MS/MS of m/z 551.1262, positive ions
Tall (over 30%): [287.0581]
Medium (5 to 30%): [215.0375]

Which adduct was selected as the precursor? [2M+Na]+. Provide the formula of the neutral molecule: C11H12N4O2S. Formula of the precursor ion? C22H24N8NaO4S2+. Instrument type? Bruker timsTOF Pro 2. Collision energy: 20/40/60 eV combined. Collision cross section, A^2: 209.1.
